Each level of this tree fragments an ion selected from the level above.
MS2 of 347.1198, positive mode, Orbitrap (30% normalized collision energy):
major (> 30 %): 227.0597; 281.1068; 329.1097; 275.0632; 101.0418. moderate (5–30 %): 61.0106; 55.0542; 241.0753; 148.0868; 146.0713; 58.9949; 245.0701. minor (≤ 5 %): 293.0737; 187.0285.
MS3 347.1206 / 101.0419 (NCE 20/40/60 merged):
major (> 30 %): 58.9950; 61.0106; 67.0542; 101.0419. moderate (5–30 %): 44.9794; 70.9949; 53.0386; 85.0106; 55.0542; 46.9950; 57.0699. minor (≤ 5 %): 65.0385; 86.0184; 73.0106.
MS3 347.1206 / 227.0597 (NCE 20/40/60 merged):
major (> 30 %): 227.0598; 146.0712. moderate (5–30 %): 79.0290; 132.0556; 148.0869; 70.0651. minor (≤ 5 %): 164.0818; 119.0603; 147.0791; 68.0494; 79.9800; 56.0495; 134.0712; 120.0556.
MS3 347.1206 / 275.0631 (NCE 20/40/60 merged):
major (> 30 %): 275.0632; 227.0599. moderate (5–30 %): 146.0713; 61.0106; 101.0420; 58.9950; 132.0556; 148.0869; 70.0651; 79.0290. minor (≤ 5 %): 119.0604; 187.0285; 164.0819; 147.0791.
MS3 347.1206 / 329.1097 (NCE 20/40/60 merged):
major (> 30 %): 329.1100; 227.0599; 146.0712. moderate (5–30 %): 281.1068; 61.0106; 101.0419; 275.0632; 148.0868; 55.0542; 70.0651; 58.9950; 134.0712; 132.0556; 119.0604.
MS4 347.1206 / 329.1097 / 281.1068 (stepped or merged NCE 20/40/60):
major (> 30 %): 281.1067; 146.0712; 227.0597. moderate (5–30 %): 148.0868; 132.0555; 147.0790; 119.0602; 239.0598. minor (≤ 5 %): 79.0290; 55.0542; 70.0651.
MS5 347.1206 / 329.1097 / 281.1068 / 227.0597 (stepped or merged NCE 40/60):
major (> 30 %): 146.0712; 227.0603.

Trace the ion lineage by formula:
C13H23N4O3S2+, minus C8H14N4O3S gives C5H9S+
C13H23N4O3S2+, minus C5H12OS gives C8H11N4O2S+
C13H23N4O3S2+, minus C4H8O gives C9H15N4O2S2+
C13H23N4O3S2+, minus H2O gives C13H21N4O2S2+, minus CH4S gives C12H17N4O2S+, minus C4H6 gives C8H11N4O2S+
1. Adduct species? [M+H]+
2. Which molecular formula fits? C13H22N4O3S2
3. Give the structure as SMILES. CSCC(C)(O)CNc1ccc(S(=O)(=O)NCC2CC2)nn1
